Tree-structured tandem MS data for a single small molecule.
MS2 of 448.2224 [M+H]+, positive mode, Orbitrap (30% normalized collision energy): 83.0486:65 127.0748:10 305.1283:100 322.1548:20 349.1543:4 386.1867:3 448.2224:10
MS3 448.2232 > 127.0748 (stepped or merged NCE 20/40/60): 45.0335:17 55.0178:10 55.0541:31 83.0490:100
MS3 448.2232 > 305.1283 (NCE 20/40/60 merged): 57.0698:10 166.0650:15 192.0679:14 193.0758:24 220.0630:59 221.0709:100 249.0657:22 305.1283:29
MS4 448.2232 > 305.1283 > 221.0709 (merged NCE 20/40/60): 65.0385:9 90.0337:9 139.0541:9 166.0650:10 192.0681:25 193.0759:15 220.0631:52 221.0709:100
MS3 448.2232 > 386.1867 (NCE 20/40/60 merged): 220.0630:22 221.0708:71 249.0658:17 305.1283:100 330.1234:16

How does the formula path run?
C26H30N3O4+ -(C19H19N3O2)-> C7H11O2+
C26H30N3O4+ -(C7H13NO2)-> C19H17N2O2+ -(C5H8O)-> C14H9N2O+
C26H30N3O4+ -(C2H6O2)-> C24H24N3O2+
FORMULA	C26H29N3O4
CLASS	Piperidines
SMILES	CC(C)Cn1c(=O)c(-c2ccc(C(=O)N3CCC4(CC3)OCCO4)cc2)nc2ccccc21
NAME	3-(4-{1,4-DIOXA-8-AZASPIRO[4.5]DECANE-8-CARBONYL}PHENYL)-1-(2-METHYLPROPYL)-1,2-DIHYDROQUINOXALIN-2-ONE
